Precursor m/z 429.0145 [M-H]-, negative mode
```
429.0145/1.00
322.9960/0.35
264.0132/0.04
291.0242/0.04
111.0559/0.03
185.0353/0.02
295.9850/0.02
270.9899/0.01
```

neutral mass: 430.0233
formula: C17H14Cl2F2N4OS
smiles: CC(C)C(=O)Nc1ncc(-c2cc(C(F)F)nn2-c2c(Cl)cccc2Cl)s1
name: BMS-5
instrument: Orbitrap ID-X
collision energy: 30% (normalized)
